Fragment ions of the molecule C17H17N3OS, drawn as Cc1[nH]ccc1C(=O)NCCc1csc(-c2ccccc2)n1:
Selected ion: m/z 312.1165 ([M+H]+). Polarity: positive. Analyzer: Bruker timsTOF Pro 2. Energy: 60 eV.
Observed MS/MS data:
Strong, above 30% of base peak:
108.0448 [C6H6NO+]
Medium, 5-30%:
80.0498 [C5H6N+], 176.0536 [C10H10NS+], 188.0534 [C11H10NS+]
Weak, below 5%:
67.0183, 85.0110, 104.0497, 121.0112
